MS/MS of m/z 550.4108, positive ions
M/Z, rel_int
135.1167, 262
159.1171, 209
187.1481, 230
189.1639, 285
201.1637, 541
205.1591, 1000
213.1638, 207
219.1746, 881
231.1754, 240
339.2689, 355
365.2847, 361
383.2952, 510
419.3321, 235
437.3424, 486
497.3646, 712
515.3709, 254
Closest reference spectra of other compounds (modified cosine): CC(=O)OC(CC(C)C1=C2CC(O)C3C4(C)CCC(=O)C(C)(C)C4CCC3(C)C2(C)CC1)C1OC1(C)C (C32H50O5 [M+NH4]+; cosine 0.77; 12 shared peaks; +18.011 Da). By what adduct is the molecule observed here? [M+NH4]+. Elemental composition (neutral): C32H52O6. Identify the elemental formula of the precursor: C32H56NO6+. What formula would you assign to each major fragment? 497.3646 C32H49O4+, 383.2952 C26H39O2+, 219.1746 C15H23O+, 205.1591 C14H21O+, 201.1637 C15H21+. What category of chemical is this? Prenol lipids / Triterpenoids. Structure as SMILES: CC(=O)OC(C(O)CC(C)C1=C2CC(O)C3C4(C)CCC(=O)C(C)(C)C4CCC3(C)C2(C)CC1)C(C)(C)O. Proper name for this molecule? alisol A 24-acetate. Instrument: Orbitrap ID-X. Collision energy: NCE 20.
